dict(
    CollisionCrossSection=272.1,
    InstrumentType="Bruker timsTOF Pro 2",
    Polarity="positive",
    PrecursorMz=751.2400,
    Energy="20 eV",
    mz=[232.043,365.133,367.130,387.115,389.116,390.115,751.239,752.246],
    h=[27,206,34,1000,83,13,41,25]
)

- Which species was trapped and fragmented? [2M+Na]+
- So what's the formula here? C21H20N2O2S
